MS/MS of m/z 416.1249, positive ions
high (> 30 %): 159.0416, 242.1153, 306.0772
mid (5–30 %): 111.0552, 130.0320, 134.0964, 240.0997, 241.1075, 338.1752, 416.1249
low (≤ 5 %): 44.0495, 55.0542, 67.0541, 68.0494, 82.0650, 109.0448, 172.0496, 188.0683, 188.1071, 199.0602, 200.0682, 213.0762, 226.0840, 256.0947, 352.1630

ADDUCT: [M+H]+
CANDIDATE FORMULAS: C18H20F3N3O3S (-0.3 ppm), C14H23ClF5NO5 (-2.1 ppm), C12H26Cl2F3N5OS (-2.6 ppm), C16H25F3NO4PS (-4.3 ppm); 95 CHNOPSFCl formulas within 5 ppm
FORMULA: C18H20F3N3O3S
GROUPS: sulfonamide, benzene ring, pyrrolidine, trifluoromethyl
SMILES: Cc1ccc(OCC2CCN(S(=O)(=O)Cc3cccc(C(F)(F)F)c3)C2)nn1
INSTRUMENT: Orbitrap ID-X
COLLISION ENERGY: merged NCE 20/30/60
